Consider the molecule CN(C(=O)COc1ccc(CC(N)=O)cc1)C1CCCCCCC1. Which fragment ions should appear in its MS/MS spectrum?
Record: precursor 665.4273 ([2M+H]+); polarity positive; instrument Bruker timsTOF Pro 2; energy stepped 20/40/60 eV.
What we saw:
333.2175: 1.000
178.0863: 0.248
206.0815: 0.226
223.1082: 0.101
288.1967: 0.033
182.1544: 0.031
316.1908: 0.026
Collision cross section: 266.1
